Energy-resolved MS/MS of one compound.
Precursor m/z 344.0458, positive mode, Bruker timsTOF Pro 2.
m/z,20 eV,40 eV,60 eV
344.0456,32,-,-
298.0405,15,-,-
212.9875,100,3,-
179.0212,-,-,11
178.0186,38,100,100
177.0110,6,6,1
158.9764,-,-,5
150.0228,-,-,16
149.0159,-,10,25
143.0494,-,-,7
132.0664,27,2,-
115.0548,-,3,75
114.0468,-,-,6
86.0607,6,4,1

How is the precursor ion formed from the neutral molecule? [M+H]+. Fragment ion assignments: 298.0405 C14H14Cl2NO2+; 212.9875 C10H7Cl2O+; 150.0228 C9H7Cl+; 149.0159 C9H6Cl+; 132.0664 C5H10NO3+; 115.0548 C9H7+. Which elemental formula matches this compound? C15H15Cl2NO4. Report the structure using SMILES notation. C(=O)(O)C1CN(C(=O)C2CC2c2ccc(Cl)cc2Cl)CCO1.
